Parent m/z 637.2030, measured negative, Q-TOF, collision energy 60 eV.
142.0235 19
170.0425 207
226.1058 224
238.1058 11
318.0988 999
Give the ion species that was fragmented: [2M-H]-
Theoretical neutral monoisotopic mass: 319.1054
Molecular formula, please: C14H19F2NO3S
What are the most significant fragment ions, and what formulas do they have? 170.0425 C8H6F2NO-
Molecular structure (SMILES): c1cc(F)c(CN2CCC(C)(C)S(=O)(=O)CC2)c(F)c1O
Name: 4-[(2,6-difluoro-3-hydroxyphenyl)methyl]-7,7-dimethyl-1lambda6,4-thiazepane-1,1-dione
